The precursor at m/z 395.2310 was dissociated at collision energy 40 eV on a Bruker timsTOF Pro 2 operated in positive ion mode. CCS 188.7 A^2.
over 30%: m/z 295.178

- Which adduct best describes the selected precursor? [M+Na]+
- What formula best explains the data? C22H32N2O3
- Best-matching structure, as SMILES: Cc1ccccc1C1CCCN1C(=O)C1CCN(C(=O)OC(C)(C)C)CC1
